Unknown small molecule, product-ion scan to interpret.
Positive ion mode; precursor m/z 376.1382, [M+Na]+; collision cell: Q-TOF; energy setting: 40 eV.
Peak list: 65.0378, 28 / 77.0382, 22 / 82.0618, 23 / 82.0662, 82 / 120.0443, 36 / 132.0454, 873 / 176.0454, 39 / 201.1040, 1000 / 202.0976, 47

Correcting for [M+Na]+, the parent compound comes out at 376.1382 - 22.9892 = 353.1490 Da.
10 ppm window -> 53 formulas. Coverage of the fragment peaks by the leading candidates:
C18H19N5O3 +0.5 ppm, 100%
C15H20FN5O4 -2.7 ppm, 100%
C13H20ClN9O +3.0 ppm, 100%
Although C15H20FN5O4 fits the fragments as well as C18H19N5O3 does, the formula is C18H19N5O3 (+0.5 ppm, RDBE 12).
How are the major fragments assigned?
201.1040 C12H13N2O+, loss of C6H6N3NaO2
176.0454 C8H6N3O2+, loss of C10H13N2NaO
132.0454 C8H6NO+, loss of C10H13N4NaO2
120.0443 C7H6NO+, loss of C11H13N4NaO2
82.0662 C5H8N+, loss of C13H11N4NaO3
Annotation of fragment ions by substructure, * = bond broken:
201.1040 *C1CCCN1Cc1nc2ccccc2o1
132.0454 *Cc1nc2ccccc2o1
120.0443 *c1nc2ccccc2o1
82.0662 *CN1CCCC1*
With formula C18H19N5O3, the structure that explains the spectrum is O=C(NC1CC1)c1noc(C2CCCN2Cc2nc3ccccc3o2)n1.
